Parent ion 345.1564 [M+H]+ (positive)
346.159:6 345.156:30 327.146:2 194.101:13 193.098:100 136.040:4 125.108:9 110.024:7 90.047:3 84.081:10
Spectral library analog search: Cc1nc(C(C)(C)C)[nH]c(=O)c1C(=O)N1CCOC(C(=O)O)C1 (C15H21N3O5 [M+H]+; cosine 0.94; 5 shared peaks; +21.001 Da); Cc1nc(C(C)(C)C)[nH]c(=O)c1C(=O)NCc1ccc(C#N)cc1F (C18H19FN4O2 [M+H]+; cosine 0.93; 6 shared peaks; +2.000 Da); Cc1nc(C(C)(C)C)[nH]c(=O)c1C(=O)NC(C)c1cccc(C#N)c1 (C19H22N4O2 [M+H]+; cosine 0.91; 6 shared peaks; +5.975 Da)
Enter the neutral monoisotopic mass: 344.1485
Candidate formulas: C17H26ClFN2S (+0.6 ppm), C17H20N4O4 (+1.9 ppm), C15H17FN8O (-5.3 ppm), C10H25FN6O2S2 (+7.8 ppm); 61 CHNOPSFCl formulas within 10 ppm
What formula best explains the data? C17H20N4O4
Major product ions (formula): 193.098 C10H13N2O2+, 136.040 C7H6NO2+, 125.108 C7H13N2+, 90.047 C7H6+
What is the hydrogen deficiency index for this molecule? 10
Identify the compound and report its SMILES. c1(CNC(=O)c2c(C)nc(C(C)(C)C)[nH]c2=O)cccc([N+](=O)[O-])c1
Structure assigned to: 2-tert-butyl-4-methyl-N-[(3-nitrophenyl)methyl]-6-oxo-1,6-dihydropyrimidine-5-carboxamide
Instrument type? Bruker timsTOF Pro 2
Energy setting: stepped 20/40/60 eV
CCS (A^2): 190.0
